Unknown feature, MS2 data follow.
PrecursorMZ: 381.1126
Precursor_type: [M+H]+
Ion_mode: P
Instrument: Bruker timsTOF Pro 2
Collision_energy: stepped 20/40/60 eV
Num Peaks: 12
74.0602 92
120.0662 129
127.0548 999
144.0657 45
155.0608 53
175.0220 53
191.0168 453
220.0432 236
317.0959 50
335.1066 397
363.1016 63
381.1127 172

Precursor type [M+H]+; M(neutral) = 381.1126 - 1.0073 = 380.1053 Da.
Mass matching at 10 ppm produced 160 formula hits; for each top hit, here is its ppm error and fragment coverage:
C18H16N6O2S -0.6 ppm, 93%
C12H15F3N6O5 -0.7 ppm, 80%
C16H18FN4O4P +0.9 ppm, 98%
C15H14F2N6O4 +2.3 ppm, 100%
C17H20N2O6S +2.9 ppm, 100%
Equal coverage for C17H20N2O6S and C15H14F2N6O4 in the MS/MS; the formula we report is C17H20N2O6S (+2.9 ppm, RDBE 9).
MS2 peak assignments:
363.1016 C17H19N2O5S+, loss of water (H2O)
335.1066 C16H19N2O4S+, loss of formic acid (or H2O + CO) (CH2O2)
317.0959 C16H17N2O3S+, loss of CH4O3
220.0432 C11H10NO2S+, loss of C6H11NO4
191.0168 C10H7O2S+, loss of C7H14N2O4
175.0220 C10H7OS+, loss of C7H14N2O5
127.0548 C10H7+, loss of C7H14N2O6S
120.0662 C4H10NO3+, loss of C13H11NO3S
74.0602 C3H8NO+, loss of C14H13NO5S
Pretty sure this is 2-hydroxy-2-methyl-3-[3-(naphthalene-2-sulfonamido)propanamido]propanoic acid, C17H20N2O6S, SMILES CC(O)(CNC(=O)CCNS(=O)(=O)c1ccc2ccccc2c1)C(=O)O.
